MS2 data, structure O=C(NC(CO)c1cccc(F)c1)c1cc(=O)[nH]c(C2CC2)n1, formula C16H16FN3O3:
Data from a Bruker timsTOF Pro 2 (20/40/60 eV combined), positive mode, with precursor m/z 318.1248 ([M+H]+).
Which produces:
| m/z | rel. int. | ion |
|---|---|---|
| 68.049 | 19 |  |
| 91.054 | 25 | C7H7+ |
| 101.039 | 31 | C8H5+ |
| 121.045 | 35 | C8H6F+ |
| 135.055 | 26 | C7H7N2O+ |
| 138.072 | 13 | C8H9FN+ |
| 139.056 | 17 | C8H8FO+ |
| 163.051 | 12 |  |
| 180.077 | 100 |  |
| 181.061 | 20 |  |
| 300.115 | 12 | C16H15FN3O2+ |
| 318.126 | 24 | C16H17FN3O3+ |
CCS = 181.2
